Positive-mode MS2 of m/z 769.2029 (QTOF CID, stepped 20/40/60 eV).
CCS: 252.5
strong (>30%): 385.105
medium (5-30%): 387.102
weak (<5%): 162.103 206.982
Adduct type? [2M+H]+. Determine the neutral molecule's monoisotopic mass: 384.0965. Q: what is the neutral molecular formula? C17H16ClF3N4O. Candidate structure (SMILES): O=C(NCc1nnc(C2CC2)n1C1CC1)c1ccc(Cl)c(C(F)(F)F)c1.
